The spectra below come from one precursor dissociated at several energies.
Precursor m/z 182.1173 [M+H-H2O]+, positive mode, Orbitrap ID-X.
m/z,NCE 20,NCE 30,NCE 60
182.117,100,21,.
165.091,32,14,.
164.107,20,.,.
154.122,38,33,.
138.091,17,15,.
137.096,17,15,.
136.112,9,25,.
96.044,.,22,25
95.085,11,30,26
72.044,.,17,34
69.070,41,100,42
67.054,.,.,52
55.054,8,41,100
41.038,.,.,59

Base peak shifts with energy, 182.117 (C10H16NO2+) first, then 55.054 (C4H7+) at the top of the ramp.
Exercise: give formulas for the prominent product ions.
165.091 C10H13O2+, 164.107 C10H14NO+, 154.122 C9H16NO+, 138.091 C8H12NO+, 137.096 C9H13O+, 136.112 C9H14N+, 96.044 C5H6NO+, 95.085 C7H11+
Molecular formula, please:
C10H17NO3
Proposed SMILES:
N1C(=O)CC(C(=O)O)CC1CC(C)C
Which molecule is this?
2-(2-methylpropyl)-6-oxopiperidine-4-carboxylic acid
